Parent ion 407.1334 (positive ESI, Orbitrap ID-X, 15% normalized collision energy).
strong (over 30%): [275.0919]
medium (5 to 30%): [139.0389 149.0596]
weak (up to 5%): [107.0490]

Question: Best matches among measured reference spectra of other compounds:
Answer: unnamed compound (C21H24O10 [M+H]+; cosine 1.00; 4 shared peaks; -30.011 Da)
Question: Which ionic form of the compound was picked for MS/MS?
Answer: [M+H]+
Question: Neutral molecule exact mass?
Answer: 406.1264
Question: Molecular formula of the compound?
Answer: C20H22O9
Question: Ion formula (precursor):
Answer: C20H23O9+
Question: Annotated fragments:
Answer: 275.0919 C15H15O5+; 149.0596 C9H9O2+; 139.0389 C7H7O3+
Question: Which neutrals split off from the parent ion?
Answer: C5H8O4 (an anhydropentose) to 275.0919
Question: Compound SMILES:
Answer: OCC1OC(Oc2cc(O)c3c(c2)OC(c2ccc(O)cc2)C(O)C3)C(O)C1O
